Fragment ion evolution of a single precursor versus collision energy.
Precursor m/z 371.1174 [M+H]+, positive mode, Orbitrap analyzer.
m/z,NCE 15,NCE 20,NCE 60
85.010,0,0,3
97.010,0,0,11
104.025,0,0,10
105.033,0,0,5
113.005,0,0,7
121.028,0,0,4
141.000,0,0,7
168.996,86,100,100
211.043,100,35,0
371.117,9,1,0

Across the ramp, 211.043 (C10H11O3S+) is the base peak at the low end and 168.996 (C7H5O3S+) at the high end.
- Assigned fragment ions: 211.043 C10H11O3S+, 168.996 C7H5O3S+, 97.010 C5H5S+
- What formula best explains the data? C18H18N4O3S
- SMILES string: CC(C)S(=O)(=O)c1ccccc1C(=O)Nc1cccc(-c2ncn[nH]2)c1
